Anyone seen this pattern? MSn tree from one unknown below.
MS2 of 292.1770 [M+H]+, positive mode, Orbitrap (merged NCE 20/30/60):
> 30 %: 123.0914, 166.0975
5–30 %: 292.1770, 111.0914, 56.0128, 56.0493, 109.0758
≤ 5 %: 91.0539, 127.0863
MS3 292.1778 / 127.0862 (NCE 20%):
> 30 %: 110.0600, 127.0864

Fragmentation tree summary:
C14H22N5O2+, minus C8H11N3O gives C6H11N2O+
{"formula": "C14H21N5O2", "smiles": "CCc1onc(C)c1NC(=O)NCc1c(C)nn(C)c1C"}
